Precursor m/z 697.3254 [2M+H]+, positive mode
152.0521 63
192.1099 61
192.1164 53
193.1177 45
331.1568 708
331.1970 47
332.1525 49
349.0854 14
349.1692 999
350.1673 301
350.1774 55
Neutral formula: C17H21FN4O3
Structure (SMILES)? Cn1nc(C2CC(O)C(CNC(=O)c3ccccc3F)C2)n(C)c1=O
Which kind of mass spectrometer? Bruker timsTOF Pro 2
Energy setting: stepped 20/40/60 eV
CCS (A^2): 282.3
